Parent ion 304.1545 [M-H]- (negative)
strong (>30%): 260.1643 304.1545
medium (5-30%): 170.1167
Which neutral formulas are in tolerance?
C17H23NO4 (-3.1 ppm), C13H19N7O2 (+5.7 ppm), C14H24FNO5 (-6.8 ppm), C15H28FNS2 (-9.6 ppm); 18 CHNOPSFCl formulas within 10 ppm
Elemental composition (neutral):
C17H23NO4
Which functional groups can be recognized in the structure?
carboxylic acid, amide, benzene ring
Any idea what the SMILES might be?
CN(Cc1ccc(C(=O)O)cc1)C(=O)CCC1CCOCC1
MS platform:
Bruker timsTOF Pro 2
Collision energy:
20 eV
Collision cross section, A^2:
197.8
